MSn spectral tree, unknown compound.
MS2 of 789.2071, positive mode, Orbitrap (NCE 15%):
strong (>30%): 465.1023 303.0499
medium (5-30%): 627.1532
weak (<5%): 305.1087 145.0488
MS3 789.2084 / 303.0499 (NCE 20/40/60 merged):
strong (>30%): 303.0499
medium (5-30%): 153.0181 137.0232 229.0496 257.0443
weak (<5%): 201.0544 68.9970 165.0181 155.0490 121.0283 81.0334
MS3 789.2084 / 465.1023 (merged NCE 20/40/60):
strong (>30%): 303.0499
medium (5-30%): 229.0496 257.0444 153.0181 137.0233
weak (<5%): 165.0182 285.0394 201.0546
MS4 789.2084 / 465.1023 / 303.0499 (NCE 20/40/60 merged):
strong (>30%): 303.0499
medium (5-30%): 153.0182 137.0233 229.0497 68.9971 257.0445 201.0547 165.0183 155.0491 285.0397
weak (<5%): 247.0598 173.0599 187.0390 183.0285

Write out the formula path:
C33H41O22+, minus C18H30O15 gives C15H11O7+
C33H41O22+, minus C12H20O10 gives C21H21O12+, minus C6H10O5 gives C15H11O7+
How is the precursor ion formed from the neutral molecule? [M+H]+
Top-ranked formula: C33H40O22
In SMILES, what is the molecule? O=c1c(OC2OC(CO)C(O)C(O)C2O)c(-c2ccc(O)c(O)c2)oc2cc(OC3OC(COC4OC(CO)C(O)C(O)C4O)C(O)C(O)C3O)cc(O)c12
Proposed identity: Quercetin 3-O-beta-D-glucose-7-O-beta-D-gentiobioside
Occurrence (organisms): Gleditsia triacanthos
